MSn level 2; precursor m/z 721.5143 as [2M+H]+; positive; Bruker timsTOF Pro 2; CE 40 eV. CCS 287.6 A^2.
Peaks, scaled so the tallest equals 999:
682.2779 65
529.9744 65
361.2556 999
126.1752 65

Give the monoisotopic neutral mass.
360.2525
Which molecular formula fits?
C20H32N4O2
